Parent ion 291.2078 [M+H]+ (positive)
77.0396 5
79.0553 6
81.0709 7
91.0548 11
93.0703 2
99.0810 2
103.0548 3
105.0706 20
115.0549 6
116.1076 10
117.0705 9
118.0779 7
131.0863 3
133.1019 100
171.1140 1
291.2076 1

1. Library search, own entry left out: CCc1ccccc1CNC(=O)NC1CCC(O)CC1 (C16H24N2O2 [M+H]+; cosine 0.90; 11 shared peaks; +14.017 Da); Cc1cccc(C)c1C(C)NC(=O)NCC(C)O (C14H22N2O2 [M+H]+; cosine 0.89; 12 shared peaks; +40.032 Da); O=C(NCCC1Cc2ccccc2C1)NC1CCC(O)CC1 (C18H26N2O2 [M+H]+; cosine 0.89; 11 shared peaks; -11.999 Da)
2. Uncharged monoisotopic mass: 290.1994
3. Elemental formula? C17H26N2O2
4. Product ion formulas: 133.1019 C10H13+; 118.0779 C9H10+; 117.0705 C9H9+; 116.1076 C6H14NO+; 105.0706 C8H9+; 91.0548 C7H7+; 81.0709 C6H9+; 79.0553 C6H7+
5. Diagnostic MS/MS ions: 91.0548 = benzyl/tropylium; 77.0396 = phenyl
6. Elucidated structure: Cc1cc(C)c(CNC(=O)NC2CC(CCO)C2)c(C)c1
7. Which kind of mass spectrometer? Bruker timsTOF Pro 2
8. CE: stepped 20/40/60 eV
